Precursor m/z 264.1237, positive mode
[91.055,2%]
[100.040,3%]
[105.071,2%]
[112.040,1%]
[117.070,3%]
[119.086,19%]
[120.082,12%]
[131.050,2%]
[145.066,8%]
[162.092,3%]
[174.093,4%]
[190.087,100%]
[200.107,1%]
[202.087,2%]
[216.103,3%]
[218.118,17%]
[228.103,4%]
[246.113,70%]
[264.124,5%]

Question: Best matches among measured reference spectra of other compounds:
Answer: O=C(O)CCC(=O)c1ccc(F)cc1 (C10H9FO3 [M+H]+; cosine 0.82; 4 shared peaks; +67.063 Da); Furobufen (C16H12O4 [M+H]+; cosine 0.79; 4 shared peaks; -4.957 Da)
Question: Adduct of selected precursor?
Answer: [M+H]+
Question: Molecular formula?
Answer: C14H17NO4
Question: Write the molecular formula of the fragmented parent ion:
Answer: C14H18NO4+
Question: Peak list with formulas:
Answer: 246.113 C14H16NO3+; 190.087 C11H12NO2+; 119.086 C9H11+
Question: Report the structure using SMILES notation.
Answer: C1(=O)N(CC(O)CO)C(=O)CC1(C)c1ccccc1
Question: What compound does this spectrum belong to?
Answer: 1-(2,3-dihydroxypropyl)-3-methyl-3-phenylpyrrolidine-2,5-dione
Question: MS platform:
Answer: Bruker timsTOF Pro 2
Question: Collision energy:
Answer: 20 eV
Question: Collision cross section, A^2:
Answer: 158.8
